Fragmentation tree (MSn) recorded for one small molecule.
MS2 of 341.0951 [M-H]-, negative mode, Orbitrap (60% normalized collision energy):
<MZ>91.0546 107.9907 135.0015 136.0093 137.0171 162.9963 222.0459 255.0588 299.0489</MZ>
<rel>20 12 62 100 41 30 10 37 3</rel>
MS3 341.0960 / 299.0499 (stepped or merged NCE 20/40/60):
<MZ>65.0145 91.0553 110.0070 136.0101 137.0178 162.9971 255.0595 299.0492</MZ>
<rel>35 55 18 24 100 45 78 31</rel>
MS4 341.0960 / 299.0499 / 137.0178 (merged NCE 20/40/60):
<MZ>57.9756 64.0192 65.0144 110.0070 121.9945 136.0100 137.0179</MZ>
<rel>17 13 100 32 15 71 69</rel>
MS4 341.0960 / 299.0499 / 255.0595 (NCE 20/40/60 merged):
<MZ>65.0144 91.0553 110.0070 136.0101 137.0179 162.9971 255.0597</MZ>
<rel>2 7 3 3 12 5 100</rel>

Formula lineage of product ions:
C18H17N2O3S-, minus C3H6 gives C15H11N2O3S-, minus C9H6O3 gives C6H5N2S-
C18H17N2O3S-, minus C3H6 gives C15H11N2O3S-, minus CO2 gives C14H11N2OS-
1. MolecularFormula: C18H18N2O3S
2. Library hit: isopropyl 4-cyano-3-methyl-5-[(phenylacetyl)amino]-2-thiophenecarboxylate
3. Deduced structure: Cc1c(C(=O)OC(C)C)sc(NC(=O)Cc2ccccc2)c1C#N
